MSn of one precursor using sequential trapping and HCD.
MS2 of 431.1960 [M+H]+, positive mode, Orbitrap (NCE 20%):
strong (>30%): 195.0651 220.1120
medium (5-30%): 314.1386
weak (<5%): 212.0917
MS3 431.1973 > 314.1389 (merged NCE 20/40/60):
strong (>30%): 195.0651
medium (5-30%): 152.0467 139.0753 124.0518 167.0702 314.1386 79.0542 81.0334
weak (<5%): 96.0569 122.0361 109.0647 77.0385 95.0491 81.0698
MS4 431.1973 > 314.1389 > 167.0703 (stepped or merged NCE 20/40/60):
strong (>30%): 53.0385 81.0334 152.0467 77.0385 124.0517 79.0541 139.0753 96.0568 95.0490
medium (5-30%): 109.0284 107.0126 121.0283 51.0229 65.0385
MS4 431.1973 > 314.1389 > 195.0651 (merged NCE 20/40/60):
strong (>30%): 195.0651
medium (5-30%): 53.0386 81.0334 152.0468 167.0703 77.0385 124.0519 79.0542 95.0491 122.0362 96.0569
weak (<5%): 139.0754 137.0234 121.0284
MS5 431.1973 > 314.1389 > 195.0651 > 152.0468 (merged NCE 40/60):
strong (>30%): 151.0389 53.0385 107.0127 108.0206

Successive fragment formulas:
C26H27N2O4+ -(C8H7N)-> C18H20NO4+ -(C9H9NO)-> C9H11O3+
C26H27N2O4+ -(C8H7N)-> C18H20NO4+ -(C8H9N)-> C10H11O4+ -(C2H3O)-> C8H8O3+
FORMULA: C26H26N2O4
CLASS: Organoheterocyclic compounds > Indoles and derivatives
SMILES: c12ccccc1c(C(CNC(=O)c1cc(OC)c(OC)c(OC)c1)c1ccccc1)c[nH]2
